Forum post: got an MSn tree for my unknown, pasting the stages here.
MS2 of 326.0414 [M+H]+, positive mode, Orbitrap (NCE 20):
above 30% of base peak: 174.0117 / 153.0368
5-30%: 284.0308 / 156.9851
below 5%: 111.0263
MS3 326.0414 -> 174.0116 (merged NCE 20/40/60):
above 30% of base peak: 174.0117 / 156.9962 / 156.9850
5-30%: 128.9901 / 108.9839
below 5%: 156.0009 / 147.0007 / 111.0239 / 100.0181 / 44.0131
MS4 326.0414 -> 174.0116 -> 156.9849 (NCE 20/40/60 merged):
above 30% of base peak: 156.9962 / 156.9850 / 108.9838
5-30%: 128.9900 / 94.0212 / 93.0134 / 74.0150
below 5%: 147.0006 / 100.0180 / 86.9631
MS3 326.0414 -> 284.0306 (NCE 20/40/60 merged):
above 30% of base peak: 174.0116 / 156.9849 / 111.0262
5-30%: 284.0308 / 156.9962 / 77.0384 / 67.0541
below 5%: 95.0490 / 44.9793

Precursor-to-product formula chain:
C15H14ClFNO2S+ -(C8H8OS)-> C7H6ClFNO+ -(H3N)-> C7H3ClFO+
C15H14ClFNO2S+ -(C2H2O)-> C13H12ClFNOS+
1. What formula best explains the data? C15H13ClFNO2S
2. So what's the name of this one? N-(2-(5-acetylthiophen-2-yl)ethyl)-2-chloro-6-fluorobenzamide
3. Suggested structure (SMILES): CC(=O)c1ccc(CCNC(=O)c2c(F)cccc2Cl)s1
